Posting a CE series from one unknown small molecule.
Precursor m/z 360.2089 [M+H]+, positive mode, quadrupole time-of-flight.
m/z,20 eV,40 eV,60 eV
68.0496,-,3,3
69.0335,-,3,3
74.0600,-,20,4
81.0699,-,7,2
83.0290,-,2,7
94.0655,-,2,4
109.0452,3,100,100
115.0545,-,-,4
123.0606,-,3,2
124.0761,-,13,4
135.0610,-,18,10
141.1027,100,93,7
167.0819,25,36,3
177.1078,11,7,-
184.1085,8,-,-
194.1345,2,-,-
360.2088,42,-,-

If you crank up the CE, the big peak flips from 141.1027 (C7H13N2O+) to 109.0452 (C7H6F+).
Give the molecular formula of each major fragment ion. 177.1078 C12H14F+, 167.0819 C8H11N2O2+, 141.1027 C7H13N2O+, 135.0610 C9H8F+, 124.0761 C7H10NO+, 109.0452 C7H6F+
Empirical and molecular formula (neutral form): C20H26FN3O2
Best-matching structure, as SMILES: O=C(NC1CN(C(=O)NC(c2ccccc2F)C2CCCC2)C1)C1CC1
